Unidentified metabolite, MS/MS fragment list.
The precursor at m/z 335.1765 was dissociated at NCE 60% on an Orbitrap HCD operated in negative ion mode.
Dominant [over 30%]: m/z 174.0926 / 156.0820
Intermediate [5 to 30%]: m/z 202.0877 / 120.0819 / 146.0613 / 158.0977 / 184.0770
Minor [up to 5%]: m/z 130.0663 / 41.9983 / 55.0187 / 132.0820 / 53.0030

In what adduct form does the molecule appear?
[M-H]-
Monoisotopic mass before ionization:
336.1838
Assigned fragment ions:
202.0877 C12H12NO2-, 184.0770 C12H10NO-, 174.0926 C11H12NO-, 158.0977 C11H12N-, 156.0820 C11H10N-, 146.0613 C9H8NO-, 130.0663 C9H8N-, 120.0819 C8H10N-
So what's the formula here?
C21H24N2O2
Functional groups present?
amide; lactam; benzene ring
Any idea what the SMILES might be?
Cc1ccc(NC(=O)C2CC(=O)N(c3ccc(C)cc3C)C2)c(C)c1
Q: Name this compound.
N,1-bis(2,4-dimethylphenyl)-5-oxopyrrolidine-3-carboxamide
